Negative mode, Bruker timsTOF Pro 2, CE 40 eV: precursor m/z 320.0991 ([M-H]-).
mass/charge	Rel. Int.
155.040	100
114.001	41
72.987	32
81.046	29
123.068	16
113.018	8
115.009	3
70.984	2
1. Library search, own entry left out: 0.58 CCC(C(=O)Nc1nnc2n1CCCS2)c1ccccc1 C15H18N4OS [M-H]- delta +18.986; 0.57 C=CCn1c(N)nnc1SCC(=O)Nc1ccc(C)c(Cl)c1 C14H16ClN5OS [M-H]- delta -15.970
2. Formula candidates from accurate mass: C12H19NO9 (+1.2 ppm), C14H16FN5OS (+1.3 ppm), C9H11F4N9 (-3.0 ppm), C8H21ClFN5O3S (+8.1 ppm), C14H13F2N5O2 (+8.2 ppm); 51 CHNOPSFCl formulas within 10 ppm
3. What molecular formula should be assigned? C14H16FN5OS
4. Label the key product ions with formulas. 155.040 C5H7N4S-; 123.068 C5H7N4-
5. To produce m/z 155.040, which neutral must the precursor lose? C9H8FNO
6. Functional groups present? amide, thioether, benzene ring, aryl fluoride
7. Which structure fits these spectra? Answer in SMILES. Nc1nnc(SCCC(=O)Nc2cccc(F)c2)n1C1CC1
